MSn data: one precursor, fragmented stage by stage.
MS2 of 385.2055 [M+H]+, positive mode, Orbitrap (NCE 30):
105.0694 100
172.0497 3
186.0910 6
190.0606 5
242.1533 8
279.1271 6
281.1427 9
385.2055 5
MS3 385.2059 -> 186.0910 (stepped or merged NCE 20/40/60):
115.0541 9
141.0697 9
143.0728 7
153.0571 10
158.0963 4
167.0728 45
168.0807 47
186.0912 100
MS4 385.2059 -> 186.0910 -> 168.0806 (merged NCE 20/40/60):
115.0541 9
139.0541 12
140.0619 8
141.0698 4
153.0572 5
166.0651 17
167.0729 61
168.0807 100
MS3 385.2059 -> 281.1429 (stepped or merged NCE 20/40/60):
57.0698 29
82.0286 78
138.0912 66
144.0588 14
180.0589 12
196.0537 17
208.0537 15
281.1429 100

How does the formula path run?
C21H29N4OS+ -(C8H8)-> C13H21N4OS+
Which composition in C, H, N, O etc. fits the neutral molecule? C21H28N4OS. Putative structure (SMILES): Cc1ccc(CN(Cc2cc(=O)n3nc(C(C)C)sc3n2)CC(C)C)cc1.
